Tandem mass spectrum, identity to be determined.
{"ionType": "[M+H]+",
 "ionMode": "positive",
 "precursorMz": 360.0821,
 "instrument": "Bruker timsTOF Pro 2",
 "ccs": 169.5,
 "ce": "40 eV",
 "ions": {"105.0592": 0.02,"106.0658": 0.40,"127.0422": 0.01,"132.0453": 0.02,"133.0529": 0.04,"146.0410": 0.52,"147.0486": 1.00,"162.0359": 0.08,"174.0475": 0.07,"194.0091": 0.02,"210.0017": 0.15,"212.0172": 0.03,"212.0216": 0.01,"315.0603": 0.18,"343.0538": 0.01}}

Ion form [M+H]+; neutral M computed as 360.0821 - 1.0073 = 359.0748.
Elemental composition C17H14FN3O3S (+2.3 ppm, RDBE 12), picked from 118 formulas within 10 ppm.
Identify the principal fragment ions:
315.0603 C16H12FN2O2S+, loss of formamide (or NH3 + CO) (CH3NO)
212.0172 C9H7FNO2S+, loss of C8H8N2O
210.0017 C9H5FNO2S+, loss of C8H10N2O
146.0410 C9H5FN+, loss of C8H10N2O3S
Likely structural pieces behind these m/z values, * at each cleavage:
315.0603 *Cc1ccc(NS(=O)(=O)c2ccc(F)c3ncccc23)cc1
212.0172 *S(=O)(=O)c1ccc(F)c2ncccc12
210.0017 *S(=O)(=O)c1ccc(F)c2ncccc12
146.0410 *c1ccc(F)c2ncccc12
Formula C17H14FN3O3S - structure NC(=O)Cc1ccc(NS(=O)(=O)c2ccc(F)c3ncccc23)cc1.
